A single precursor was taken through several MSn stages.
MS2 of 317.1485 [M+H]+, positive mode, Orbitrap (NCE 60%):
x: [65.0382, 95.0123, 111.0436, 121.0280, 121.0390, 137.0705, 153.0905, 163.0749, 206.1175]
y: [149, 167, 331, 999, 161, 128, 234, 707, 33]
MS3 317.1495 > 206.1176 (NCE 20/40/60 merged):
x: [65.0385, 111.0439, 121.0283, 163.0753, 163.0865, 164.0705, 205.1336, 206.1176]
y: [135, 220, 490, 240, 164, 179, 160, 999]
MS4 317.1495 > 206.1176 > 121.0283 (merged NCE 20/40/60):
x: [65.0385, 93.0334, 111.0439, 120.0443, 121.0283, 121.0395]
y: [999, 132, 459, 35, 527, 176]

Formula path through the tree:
C17H21N2O4+ -(C5H5NO2)-> C12H16NO2+ -(C5H11N)-> C7H5O2+
Question: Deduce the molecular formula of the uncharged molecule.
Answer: C17H20N2O4
Question: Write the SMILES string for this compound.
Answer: CCCOc1cccc(C(=O)NCCNC(=O)c2ccco2)c1
Question: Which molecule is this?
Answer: N-{2-[(3-propoxybenzoyl)amino]ethyl}-2-furamide
